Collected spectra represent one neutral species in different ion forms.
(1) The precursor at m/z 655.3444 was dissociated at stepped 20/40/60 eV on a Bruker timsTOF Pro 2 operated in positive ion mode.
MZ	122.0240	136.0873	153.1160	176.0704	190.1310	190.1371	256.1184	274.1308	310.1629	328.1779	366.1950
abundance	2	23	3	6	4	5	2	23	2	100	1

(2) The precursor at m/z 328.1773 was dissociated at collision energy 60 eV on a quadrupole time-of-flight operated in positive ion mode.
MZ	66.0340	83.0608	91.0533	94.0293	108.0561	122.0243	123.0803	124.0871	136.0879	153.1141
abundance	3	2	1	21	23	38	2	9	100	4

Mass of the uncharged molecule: 327.1686 from 655.3444 as [2M+H]+; 327.1700 from 328.1773 as [M+H]+.
Deduce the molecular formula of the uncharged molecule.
C17H21N5O2
Fragment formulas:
from the [M+H]+ precursor, 136.0879 C7H10N3+; 124.0871 C6H10N3+; 122.0243 C6H4NO2+; 108.0561 C5H6N3+; 94.0293 C5H4NO+
Assigned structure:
O=C(NCCc1nnc2n1CCC2)c1ccc(OCC2CC2)nc1
